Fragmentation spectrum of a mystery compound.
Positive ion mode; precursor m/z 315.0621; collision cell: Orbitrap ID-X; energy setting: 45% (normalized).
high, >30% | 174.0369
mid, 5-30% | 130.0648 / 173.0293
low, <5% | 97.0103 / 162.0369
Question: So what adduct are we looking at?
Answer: [M+H]+
Question: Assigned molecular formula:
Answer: C16H14N2OS2
Question: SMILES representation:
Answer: O=C(Cc1cccs1)NCc1cccnc1-c1ccsc1
